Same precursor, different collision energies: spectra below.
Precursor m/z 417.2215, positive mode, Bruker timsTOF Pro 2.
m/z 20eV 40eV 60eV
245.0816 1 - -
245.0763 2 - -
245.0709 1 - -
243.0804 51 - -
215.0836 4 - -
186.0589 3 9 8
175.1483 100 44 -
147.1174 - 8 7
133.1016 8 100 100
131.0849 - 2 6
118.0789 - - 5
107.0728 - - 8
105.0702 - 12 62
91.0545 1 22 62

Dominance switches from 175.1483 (C13H19+) to 133.1016 (C10H13+) across the collision energy range.
{"adduct": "[M+H]+", "formula": "C23H32N2O3S", "name": "N-(5-methanesulfonyl-2-methylphenyl)-2-({2-methyl-1-[4-(propan-2-yl)phenyl]propyl}amino)acetamide", "smiles": "Cc1ccc(S(C)(=O)=O)cc1NC(=O)CNC(c1ccc(C(C)C)cc1)C(C)C"}
